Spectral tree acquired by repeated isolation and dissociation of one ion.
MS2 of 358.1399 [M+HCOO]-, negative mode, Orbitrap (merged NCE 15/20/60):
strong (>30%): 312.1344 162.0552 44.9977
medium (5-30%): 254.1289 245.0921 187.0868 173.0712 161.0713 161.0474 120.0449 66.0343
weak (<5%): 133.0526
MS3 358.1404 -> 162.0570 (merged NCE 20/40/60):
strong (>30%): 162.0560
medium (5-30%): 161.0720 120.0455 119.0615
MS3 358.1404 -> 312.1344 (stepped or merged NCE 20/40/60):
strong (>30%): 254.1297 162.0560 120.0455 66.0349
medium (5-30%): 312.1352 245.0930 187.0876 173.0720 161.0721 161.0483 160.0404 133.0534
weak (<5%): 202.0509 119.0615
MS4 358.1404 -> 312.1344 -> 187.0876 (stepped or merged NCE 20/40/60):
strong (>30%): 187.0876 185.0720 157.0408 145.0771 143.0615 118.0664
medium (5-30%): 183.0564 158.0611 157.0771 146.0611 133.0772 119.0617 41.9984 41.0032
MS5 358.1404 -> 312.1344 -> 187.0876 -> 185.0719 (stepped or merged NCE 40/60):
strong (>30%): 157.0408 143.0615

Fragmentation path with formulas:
C18H20N3O5- -(C9H12N2O3)-> C9H8NO2-
C18H20N3O5- -(CH2O2)-> C17H18N3O3- -(C6H7NO2)-> C11H11N2O- -(H2)-> C11H9N2O-
{"formula": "C17H19N3O3", "smiles": "C(Cn1cccc1)NC(=O)COc1ccc2c(c1)NC(=O)CC2"}
